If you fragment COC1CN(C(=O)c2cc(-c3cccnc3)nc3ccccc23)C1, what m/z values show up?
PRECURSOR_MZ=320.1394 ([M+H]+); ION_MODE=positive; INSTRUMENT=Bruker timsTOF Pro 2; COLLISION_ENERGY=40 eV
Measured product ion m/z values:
>30% | 206.085 262.098
5-30% | 205.077 320.139
<5% | 235.087
